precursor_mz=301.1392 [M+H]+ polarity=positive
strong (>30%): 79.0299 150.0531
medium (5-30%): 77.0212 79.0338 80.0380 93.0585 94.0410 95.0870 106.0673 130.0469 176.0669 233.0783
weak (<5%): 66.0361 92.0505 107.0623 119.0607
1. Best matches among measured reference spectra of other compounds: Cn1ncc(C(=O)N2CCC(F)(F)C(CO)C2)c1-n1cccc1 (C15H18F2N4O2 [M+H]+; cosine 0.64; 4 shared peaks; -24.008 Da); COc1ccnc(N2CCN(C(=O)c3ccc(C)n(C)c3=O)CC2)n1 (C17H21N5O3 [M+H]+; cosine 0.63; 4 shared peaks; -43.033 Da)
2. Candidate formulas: C7H21FN8S2 (+1.5 ppm), C12H15F3N6 (+3.0 ppm), C13H20F4O3 (-9.8 ppm); 38 CHNOPSFCl formulas within 10 ppm
3. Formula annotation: C12H15F3N6
4. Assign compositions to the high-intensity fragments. 150.0531 C6H7F3N+, 130.0469 C6H6F2N+, 77.0212 C3H3F2+
5. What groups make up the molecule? trifluoromethyl
6. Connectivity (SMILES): FC(F)(F)CCN(c1ccc2nnnn2n1)C1CCCC1
7. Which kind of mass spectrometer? Bruker timsTOF Pro 2
8. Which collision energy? 60 eV
9. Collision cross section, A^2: 166.2
